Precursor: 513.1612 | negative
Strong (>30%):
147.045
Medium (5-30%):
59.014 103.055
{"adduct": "[M-H]-", "candidate_formulas": "C23H30O13 (-0.3 ppm), C21H26N10O2S2 (+0.6 ppm), C21H36Cl2F4O3S (-2.6 ppm); 237 CHNOPSFCl formulas within 5 ppm", "formula": "C23H30O13", "fragments": "147.045 C9H7O2-; 103.055 C8H7-; 59.014 C2H3O2-", "diagnostic_ions": "59.014 = acetate or sugar cross-ring ion", "smiles": "CC(=O)OCC1OC(OC2(CO)OC(CO)C(OC(=O)C=Cc3ccccc3)C2O)C(O)C(O)C1O", "instrument": "Orbitrap ID-X", "collision_energy": "NCE 60%"}
